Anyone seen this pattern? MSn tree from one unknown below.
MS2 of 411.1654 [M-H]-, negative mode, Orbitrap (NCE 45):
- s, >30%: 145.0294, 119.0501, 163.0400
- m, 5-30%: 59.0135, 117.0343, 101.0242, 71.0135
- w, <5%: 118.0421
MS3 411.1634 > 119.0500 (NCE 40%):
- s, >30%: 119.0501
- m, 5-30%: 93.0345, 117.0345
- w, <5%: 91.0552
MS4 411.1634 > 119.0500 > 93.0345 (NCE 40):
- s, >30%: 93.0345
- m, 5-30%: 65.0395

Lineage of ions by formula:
C20H27O9- -(C12H20O8)-> C8H7O- -(C2H2)-> C6H5O-
Which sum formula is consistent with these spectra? C20H28O9
Classification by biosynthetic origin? Shikimates and Phenylpropanoids; Phenylpropanoids (C6-C3); Cinnamic acids and derivatives
In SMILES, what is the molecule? CC(CC(C)OC1OC(CO)C(O)C(O)C1O)OC(=O)C=Cc1ccc(O)cc1
From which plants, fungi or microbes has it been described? Vaccinium myrtillus
